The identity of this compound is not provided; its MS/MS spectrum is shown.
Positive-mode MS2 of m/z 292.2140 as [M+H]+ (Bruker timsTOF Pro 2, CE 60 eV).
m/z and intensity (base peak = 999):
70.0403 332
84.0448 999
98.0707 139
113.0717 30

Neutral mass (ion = [M+H]+): 292.2140 - 1.0073 = 291.2067 Da.
The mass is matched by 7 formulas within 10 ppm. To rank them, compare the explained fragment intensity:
C12H26FN5O2 -1.1 ppm, 100%
C15H25N5O +2.8 ppm, 100%
C13H30N3O2P -2.9 ppm, 100%
C12H29N5OS -8.8 ppm, 100%
Fragment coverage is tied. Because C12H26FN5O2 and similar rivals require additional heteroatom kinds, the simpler C15H25N5O is chosen (+2.8 ppm; RDBE 6).
The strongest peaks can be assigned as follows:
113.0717 C5H9N2O+, loss of C10H17N3
98.0707 C4H8N3+, loss of C11H18N2O
84.0448 C4H6NO+, loss of C11H20N4
70.0403 C2H4N3+, loss of C13H22N2O
Annotation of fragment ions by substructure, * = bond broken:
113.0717 *CNC1CC(=O)N(*)C1
98.0707 *c1cnnn1CC
84.0448 *C1CC(=O)N(*)C1
70.0403 *c1cnnn1*
The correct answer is 1-cyclohexyl-4-{[(1-ethyl-1H-1,2,3-triazol-5-yl)methyl]amino}pyrrolidin-2-one, C15H25N5O, SMILES CCn1nncc1CNC1CC(=O)N(C2CCCCC2)C1.
Configuration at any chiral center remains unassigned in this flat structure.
